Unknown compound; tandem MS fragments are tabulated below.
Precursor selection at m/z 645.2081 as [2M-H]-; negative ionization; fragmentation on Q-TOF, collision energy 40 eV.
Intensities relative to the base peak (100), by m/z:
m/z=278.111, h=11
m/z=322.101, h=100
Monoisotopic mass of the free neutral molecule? 323.1081
State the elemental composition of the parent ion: C30H29F4N6O6-
What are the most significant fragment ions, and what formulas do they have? 322.101 C15H14F2N3O3-; 278.111 C14H14F2N3O-
Identify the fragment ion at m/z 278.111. C14H14F2N3O-
State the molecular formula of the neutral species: C15H15F2N3O3
Unsaturation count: 9
Which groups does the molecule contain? carboxylic acid, amide, benzene ring, piperidine, imidazole
Top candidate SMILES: C(=O)(c1ccc2[nH]c(C(F)F)nc2c1)N1CCCCC1C(=O)O
